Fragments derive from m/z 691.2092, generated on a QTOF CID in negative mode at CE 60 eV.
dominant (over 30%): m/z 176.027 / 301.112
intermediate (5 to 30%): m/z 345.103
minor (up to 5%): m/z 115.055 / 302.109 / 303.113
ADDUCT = [2M-H]-
FORMULA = C18H19ClN2O3
SMILES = Cc1ccc2cc(Cl)cc(C(=O)N3CCCCC3CC(=O)O)c2n1
